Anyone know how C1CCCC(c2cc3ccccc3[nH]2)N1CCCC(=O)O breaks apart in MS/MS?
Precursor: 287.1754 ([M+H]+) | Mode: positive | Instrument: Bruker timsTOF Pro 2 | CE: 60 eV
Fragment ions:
Strong (>30%): 143.074 [C10H9N+]; 130.066 [C9H8N+]; 156.082 [C11H10N+]; 168.081 [C12H10N+]; 129.070 [C10H9+]; 154.065 [C11H8N+]; 128.062 [C10H8+]
Medium (5-30%): 128.050 [C9H6N+]; 115.055 [C9H7+]; 167.073 [C12H9N+]; 142.066 [C10H8N+]
CCS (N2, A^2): 164.5
